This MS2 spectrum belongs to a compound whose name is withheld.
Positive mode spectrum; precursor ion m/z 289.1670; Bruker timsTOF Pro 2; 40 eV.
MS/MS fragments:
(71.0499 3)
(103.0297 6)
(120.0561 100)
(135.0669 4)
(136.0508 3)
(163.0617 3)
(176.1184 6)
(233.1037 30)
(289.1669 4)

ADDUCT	[M+H]+
FORMULA	C15H20N4O2
SMILES	CC(C)CNc1ccc(-c2noc(C3CCCO3)n2)cn1
NAME	N-(2-methylpropyl)-5-{5-[(2S)-oxolan-2-yl]-1,2,4-oxadiazol-3-yl}pyridin-2-amine
